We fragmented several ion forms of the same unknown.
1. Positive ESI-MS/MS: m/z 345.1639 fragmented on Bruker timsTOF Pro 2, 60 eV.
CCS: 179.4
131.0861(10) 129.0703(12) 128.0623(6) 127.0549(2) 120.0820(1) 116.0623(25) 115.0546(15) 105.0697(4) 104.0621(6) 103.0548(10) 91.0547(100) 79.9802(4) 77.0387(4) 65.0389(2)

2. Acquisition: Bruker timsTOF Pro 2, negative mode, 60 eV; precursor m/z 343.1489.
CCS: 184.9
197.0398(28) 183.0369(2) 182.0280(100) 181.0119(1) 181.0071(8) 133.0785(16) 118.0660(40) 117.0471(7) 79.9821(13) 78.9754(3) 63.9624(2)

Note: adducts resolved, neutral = 344.1566 from 345.1639 as [M+H]+, 344.1562 from 343.1489 as [M-H]-.
formula: C19H24N2O2S
fragments: from the [M+H]+ precursor, 129.0703 C10H9+, 116.0623 C9H8+, 115.0546 C9H7+, 103.0548 C8H7+, 91.0547 C7H7+
smiles: CC(c1cccc(S(N)(=O)=O)c1)N(C)Cc1ccccc1C1CC1
